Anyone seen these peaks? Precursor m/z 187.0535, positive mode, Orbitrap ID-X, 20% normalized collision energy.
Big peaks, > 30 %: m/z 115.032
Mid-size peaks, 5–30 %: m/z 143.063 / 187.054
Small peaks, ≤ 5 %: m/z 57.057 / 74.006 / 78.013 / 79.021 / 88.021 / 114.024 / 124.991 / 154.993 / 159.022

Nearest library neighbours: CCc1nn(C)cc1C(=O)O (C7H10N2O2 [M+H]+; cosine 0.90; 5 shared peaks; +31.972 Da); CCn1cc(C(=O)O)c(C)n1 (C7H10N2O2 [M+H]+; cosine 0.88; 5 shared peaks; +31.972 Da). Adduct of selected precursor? [M+H]+. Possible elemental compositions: C7H10N2O2S (-0.4 ppm), C6H12ClFO3 (+1.7 ppm), C5H4F2N6 (-1.8 ppm); 6 CHNOPSFCl formulas within 5 ppm. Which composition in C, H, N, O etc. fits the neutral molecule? C7H10N2O2S. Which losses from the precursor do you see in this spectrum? CO2 (carbon dioxide) to 143.063. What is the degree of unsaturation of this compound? 4. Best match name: Carbimazole. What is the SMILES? CCOC(=O)n1ccn(C)c1=S.
